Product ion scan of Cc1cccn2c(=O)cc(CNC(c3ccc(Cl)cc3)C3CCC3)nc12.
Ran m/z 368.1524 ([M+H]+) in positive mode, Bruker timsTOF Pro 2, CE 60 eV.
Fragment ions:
125.016	100
161.072	13
89.039	6
145.077	6
99.000	3
173.072	3
190.098	2
92.050	2
